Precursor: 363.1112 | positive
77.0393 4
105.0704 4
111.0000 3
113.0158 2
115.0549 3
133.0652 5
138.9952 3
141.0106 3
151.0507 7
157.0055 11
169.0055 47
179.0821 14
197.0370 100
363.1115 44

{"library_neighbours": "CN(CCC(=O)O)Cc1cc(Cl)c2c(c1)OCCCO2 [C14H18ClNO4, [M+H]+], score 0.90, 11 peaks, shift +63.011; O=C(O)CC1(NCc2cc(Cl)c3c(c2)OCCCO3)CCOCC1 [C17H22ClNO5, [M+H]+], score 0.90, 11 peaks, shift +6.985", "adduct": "[M+H]+", "formula": "C18H19ClN2O4", "fragments": "197.0370 C10H10ClO2+; 179.0821 C9H11N2O2+; 169.0055 C8H6ClO2+", "smiles": "CCOC(=O)c1ccc(NCc2cc(Cl)c3c(c2)OCCCO3)nc1", "instrument": "Bruker timsTOF Pro 2", "collision_energy": "stepped 20/40/60 eV", "ccs": "189.8"}
